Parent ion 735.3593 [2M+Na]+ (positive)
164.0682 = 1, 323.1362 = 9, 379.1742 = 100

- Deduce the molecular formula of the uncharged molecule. C19H24N4O3
- Calculated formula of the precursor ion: C38H48N8NaO6+
- Assign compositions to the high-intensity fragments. 379.1742 C19H24N4NaO3+
- In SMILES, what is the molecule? c1(CN2CCCCC(NC(=O)c3cccc(C)c3C)C2=O)nc(C)no1
- Instrument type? Bruker timsTOF Pro 2
- Which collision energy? 60 eV
- Collision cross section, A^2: 259.4
